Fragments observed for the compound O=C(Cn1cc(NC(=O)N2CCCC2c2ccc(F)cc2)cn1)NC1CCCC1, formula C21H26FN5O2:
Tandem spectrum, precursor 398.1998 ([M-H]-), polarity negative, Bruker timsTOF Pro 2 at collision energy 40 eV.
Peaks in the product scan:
strong (>30%): 95.029 107.013 122.036 162.072 233.104
medium (5-30%): 108.021 164.087 398.200
